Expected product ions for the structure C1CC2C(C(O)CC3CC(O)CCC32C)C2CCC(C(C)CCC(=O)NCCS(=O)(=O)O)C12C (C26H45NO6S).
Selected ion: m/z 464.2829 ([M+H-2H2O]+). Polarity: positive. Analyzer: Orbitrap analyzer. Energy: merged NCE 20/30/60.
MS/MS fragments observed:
mass, RA, label
55.0539, 24, C4H7+
67.0539, 26, C5H7+
81.0696, 40, C6H9+
91.0539, 25, C7H7+
93.0695, 43, C7H9+
95.0852, 37, C7H11+
105.0695, 36, C8H9+
107.0852, 38, C8H11+
119.0852, 31, C9H11+
121.1007, 26, C9H13+
126.0215, 100, C2H8NO3S+
133.1008, 34, C10H13+
145.1006, 27, C11H13+
147.1165, 22, C11H15+
161.1319, 26, C12H17+
175.1478, 24, C13H19+
201.1633, 46, C15H21+
208.0636, 36, C7H14NO4S+
215.1789, 41, C16H23+
464.2836, 40, C26H42NO4S+
